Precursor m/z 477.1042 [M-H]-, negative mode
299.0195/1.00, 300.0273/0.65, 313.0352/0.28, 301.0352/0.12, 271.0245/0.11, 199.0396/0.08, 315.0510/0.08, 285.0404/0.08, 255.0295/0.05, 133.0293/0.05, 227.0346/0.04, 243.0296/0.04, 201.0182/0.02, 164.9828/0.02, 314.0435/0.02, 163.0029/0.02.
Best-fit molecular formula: C22H22O12. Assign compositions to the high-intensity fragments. 313.0352 C16H9O7-; 300.0273 C15H8O7-; 299.0195 C15H7O7-. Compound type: Phenylpropanoids and polyketides / Flavonoids. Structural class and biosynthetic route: Shikimates and Phenylpropanoids / Flavonoids / Flavones. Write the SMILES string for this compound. COc1c(OC2OC(CO)C(O)C(O)C2O)cc2oc(-c3ccc(O)c(O)c3)cc(=O)c2c1O. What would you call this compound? Nepitrin. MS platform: Orbitrap ID-X. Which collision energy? NCE 60.
